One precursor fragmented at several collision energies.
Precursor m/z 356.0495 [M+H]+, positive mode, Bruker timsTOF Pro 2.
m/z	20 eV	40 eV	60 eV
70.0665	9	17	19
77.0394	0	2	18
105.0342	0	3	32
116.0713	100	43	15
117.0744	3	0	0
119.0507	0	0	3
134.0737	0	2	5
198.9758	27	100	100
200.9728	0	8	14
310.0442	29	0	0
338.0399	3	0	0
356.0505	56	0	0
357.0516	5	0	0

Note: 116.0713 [C5H10NO2+] is the top peak at low CE, replaced by 198.9758 [C8H8BrO+] once the energy is high.
1. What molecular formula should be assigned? C15H18BrNO4
2. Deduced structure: COc1ccc(CCC(=O)N2CCCC2C(=O)O)cc1Br
